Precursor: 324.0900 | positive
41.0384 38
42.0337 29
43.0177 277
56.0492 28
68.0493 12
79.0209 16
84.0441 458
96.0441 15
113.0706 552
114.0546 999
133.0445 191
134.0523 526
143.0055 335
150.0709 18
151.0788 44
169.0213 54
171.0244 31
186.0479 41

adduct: [M+H]+
formula: C15H15ClFN3O2
fragments: 169.0213 C9H7ClF+; 151.0788 C9H10FN+; 143.0055 C7H5ClF+; 134.0523 C9H7F+; 133.0445 C9H6F+; 113.0706 C5H9N2O+; 84.0441 C4H6NO+; 43.0177 C2H3O+
smiles: Cc1cc(CNC(=O)NC2CC2c2ccc(Cl)c(F)c2)no1
instrument: Orbitrap ID-X
collision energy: NCE 60%
